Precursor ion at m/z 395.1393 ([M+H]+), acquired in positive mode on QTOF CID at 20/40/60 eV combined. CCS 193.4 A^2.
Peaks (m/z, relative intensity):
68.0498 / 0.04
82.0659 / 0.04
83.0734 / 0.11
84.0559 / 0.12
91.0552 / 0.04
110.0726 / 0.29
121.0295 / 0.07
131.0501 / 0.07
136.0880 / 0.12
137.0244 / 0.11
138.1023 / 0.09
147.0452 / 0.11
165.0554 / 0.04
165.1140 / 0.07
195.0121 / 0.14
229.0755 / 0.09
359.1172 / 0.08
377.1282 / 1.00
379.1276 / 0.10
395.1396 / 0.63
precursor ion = C17H23N4O5S+
fragments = 377.1282 C17H21N4O4S+, 195.0121 C9H7O3S+, 136.0880 C7H10N3+, 110.0726 C5H8N3+, 84.0559 C3H6N3+
formula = C17H22N4O5S
rdbe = 9
smiles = CCOc1ccc(S(=O)(=O)N2CCCC(c3nncn3C)C2)cc1C(=O)O
